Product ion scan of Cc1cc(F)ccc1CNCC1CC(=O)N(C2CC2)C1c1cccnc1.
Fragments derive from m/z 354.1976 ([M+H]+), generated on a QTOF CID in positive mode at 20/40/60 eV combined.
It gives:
[picco 77.039: 4; picco 103.055: 8; picco 117.058: 4; picco 118.066: 5; picco 123.061: 100; picco 132.081: 8; picco 134.097: 4; picco 149.108: 3; picco 150.072: 22; picco 160.076: 5; picco 203.119: 3; picco 217.134: 14; picco 244.113: 7; picco 273.140: 16; picco 297.140: 7; picco 354.198: 95]
